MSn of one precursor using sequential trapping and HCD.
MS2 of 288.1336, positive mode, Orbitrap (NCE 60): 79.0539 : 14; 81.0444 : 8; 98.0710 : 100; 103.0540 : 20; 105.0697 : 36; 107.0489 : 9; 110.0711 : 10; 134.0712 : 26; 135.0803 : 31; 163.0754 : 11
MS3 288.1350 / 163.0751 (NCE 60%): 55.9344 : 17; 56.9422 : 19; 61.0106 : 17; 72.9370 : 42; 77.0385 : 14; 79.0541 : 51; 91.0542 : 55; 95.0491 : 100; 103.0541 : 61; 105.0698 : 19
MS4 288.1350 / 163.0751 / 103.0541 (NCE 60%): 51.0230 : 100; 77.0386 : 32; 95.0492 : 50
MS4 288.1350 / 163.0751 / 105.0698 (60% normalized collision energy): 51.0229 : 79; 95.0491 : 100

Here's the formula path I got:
C15H18N3O3+, minus C5H7N3O gives C10H11O2+, minus C2H4O2 gives C8H7+
C15H18N3O3+, minus C5H7N3O gives C10H11O2+, minus C2H2O2 gives C8H9+
Adduct: [M+H]+
Formula: C15H17N3O3
Smiles: COc1ccc2c(c1)CC(C(=O)Nc1cc(C)[nH]n1)CO2
